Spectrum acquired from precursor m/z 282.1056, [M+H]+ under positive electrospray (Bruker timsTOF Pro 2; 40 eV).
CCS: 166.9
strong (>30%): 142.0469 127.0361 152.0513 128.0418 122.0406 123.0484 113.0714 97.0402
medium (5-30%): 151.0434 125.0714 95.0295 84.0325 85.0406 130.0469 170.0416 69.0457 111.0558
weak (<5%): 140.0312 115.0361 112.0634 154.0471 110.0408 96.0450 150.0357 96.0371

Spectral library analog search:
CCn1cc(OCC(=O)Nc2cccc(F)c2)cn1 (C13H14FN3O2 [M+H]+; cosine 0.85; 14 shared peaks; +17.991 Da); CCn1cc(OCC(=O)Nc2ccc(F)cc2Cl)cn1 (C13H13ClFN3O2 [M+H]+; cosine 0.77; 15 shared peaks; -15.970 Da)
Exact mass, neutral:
281.0976
Top-ranked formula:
C13H13F2N3O2
Predicted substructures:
amide, benzene ring, pyrazole, aryl fluoride
Best-matching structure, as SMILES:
CCn1cc(OCC(=O)Nc2ccc(F)cc2F)cn1
